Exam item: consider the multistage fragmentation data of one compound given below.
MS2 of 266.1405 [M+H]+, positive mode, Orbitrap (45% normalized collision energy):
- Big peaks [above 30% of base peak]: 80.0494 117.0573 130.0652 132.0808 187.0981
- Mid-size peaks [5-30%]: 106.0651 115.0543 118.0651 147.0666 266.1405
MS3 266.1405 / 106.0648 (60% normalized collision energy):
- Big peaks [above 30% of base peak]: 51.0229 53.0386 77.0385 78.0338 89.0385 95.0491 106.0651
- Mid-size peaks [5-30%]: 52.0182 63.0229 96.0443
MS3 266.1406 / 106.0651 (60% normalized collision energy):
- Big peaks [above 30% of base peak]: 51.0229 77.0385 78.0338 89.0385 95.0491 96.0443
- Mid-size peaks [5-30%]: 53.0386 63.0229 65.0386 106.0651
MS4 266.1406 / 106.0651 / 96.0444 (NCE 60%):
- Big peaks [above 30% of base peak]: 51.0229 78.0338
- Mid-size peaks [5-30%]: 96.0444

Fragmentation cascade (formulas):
C15H16N5+, minus C8H8N4 gives C7H8N+
C15H16N5+, minus C8H8N4 gives C7H8N+
formula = C15H15N5
smiles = Cc1cc(C#N)nc(N2CCCC2c2cccnc2)n1
